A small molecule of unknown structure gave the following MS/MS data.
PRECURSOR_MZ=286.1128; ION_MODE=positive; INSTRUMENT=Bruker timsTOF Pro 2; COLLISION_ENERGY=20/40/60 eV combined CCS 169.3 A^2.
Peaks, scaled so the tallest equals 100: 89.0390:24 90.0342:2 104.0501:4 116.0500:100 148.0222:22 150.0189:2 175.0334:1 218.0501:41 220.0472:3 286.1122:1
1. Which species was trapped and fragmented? [M+H]+
2. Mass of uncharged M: 285.1048
3. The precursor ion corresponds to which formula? C14H16N5S+
4. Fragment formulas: 218.0501 C9H8N5S+; 148.0222 C8H6NS+; 116.0500 C8H6N+; 104.0501 C7H6N+; 89.0390 C7H5+
5. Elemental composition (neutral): C14H15N5S
6. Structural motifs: nitrile, thioether, benzene ring
7. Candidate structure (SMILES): N#Cc1ccc(CSc2nnnn2C2CCCC2)cc1
